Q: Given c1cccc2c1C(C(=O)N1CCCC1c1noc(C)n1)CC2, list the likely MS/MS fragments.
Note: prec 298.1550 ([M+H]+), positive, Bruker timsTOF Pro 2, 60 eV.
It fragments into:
**abundant [over 30%]** 91.0542,115.0545,117.0702
**less abundant [5 to 30%]** 70.0651
